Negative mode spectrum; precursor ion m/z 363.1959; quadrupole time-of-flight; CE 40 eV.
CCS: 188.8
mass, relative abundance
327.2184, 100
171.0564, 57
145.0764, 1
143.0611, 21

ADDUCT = [M+Cl]-
CANDIDATE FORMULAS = C11H30ClFN8 (-0.3 ppm), C19H28N4O (+0.6 ppm), C19H36S2 (+2.0 ppm), C13H30F2N4O3 (-6.4 ppm); 15 CHNOPSFCl formulas within 10 ppm
FORMULA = C19H28N4O
NEUTRAL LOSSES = ClH (hydrogen chloride) to 327.2184
SMILES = CC(C)N1CCCC(CNC(=O)CCc2nc3ccccc3[nH]2)C1
